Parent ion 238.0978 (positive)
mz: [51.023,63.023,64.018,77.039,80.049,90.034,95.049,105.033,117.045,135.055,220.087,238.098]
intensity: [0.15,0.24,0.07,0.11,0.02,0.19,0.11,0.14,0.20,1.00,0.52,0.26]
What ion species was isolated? [M+H]+
Predicted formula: C14H11N3O
Formula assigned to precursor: C14H12N3O+
Major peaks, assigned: 220.087 C14H10N3+; 117.045 C7H5N2+; 105.033 C7H5O+; 90.034 C6H4N+; 77.039 C6H5+
Superclass/class: Organoheterocyclic compounds > Pyrrolopyridines
Assigned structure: c1ccccc1C(=O)Nc1cc2cc[nH]c2cn1
Proposed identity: OAC1
MS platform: Orbitrap ID-X, MSn scans merged into one pseudo-MS2
Energy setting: merged NCE 20/30/40/60
